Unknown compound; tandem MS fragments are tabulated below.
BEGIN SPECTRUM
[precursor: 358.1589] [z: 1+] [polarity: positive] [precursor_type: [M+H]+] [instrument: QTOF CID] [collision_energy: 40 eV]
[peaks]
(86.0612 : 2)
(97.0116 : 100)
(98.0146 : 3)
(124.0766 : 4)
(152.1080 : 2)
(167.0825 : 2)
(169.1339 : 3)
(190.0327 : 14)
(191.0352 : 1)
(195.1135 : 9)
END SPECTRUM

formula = C19H23N3O2S
name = 1-(1-{1-[(thiophen-2-yl)methyl]-1H-pyrrole-2-carbonyl}piperidin-4-yl)pyrrolidin-2-one
smiles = N1(C(=O)c2cccn2Cc2cccs2)CCC(N2CCCC2=O)CC1
